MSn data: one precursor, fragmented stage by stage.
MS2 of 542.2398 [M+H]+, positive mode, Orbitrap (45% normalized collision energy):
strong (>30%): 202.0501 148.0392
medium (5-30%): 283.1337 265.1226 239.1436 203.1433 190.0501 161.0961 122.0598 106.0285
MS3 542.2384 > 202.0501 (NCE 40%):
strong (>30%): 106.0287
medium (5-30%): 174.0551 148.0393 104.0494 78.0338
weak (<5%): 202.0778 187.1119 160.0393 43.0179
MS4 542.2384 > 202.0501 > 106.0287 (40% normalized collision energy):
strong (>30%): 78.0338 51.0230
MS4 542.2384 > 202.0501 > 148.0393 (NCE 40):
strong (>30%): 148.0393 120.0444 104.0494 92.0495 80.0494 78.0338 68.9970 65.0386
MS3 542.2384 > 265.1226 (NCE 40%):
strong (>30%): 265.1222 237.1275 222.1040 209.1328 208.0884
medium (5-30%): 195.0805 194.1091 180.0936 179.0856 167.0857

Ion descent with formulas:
C29H36NO9+ -(C18H28O6)-> C11H8NO3+ -(C3H2O)-> C8H6NO2+
What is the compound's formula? C29H35NO9. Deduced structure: CC(=O)OCC1(C)C(OC(C)=O)CCC2(C)C1CC(O)C1(C)Oc3cc(-c4cccnc4)oc(=O)c3C(O)C21. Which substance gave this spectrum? 7-deacetylpyripyropene A. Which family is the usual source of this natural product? Trichocomaceae.
